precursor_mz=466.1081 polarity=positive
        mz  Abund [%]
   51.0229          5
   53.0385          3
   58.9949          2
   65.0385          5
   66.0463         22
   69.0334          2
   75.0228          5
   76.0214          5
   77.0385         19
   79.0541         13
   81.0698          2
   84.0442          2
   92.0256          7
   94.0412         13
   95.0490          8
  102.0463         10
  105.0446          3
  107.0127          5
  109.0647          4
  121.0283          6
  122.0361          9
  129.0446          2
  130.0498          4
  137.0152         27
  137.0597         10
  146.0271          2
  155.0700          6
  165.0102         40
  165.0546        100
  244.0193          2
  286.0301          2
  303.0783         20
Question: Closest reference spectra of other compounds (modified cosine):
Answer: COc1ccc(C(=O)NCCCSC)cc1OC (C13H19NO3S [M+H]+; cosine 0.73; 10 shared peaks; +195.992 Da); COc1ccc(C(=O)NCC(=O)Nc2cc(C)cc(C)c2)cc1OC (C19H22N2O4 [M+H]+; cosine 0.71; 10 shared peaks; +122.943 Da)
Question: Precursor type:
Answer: [M+H]+
Question: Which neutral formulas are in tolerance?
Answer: C14H20ClN7O9 (-0.6 ppm), C22H24ClNO6S (-1.0 ppm), C16H25ClN5O5PS (+1.2 ppm), C15H24ClN7O4S2 (-2.5 ppm); 169 CHNOPSFCl formulas within 5 ppm
Question: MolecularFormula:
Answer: C22H24ClNO6S
Question: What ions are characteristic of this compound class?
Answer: 77.0385 = phenyl
Question: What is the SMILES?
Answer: COc1ccc(C(=O)CC(SCC(NC(C)=O)C(=O)O)c2ccc(Cl)cc2)cc1OC
Question: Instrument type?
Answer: Orbitrap ID-X, MSn scans merged into one pseudo-MS2
Question: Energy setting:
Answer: stepped or merged NCE 15/20/40/60
